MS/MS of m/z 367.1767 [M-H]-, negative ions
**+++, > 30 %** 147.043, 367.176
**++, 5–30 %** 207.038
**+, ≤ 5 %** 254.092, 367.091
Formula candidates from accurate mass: C15H24F4N4O2 (+1.2 ppm), C15H33ClN4S2 (+1.2 ppm), C10H22F2N10O3 (-1.3 ppm), C20H24N4O3 (-2.3 ppm); 33 CHNOPSFCl formulas within 5 ppm
Determine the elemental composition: C20H24N4O3
Name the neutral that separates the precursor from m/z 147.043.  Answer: C13H18NO2
Structure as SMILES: CC(C)(C)NC(=O)COc1ccc(CNc2ccc3[nH]c(=O)[nH]c3c2)cc1
MS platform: Orbitrap ID-X
CE: NCE 20
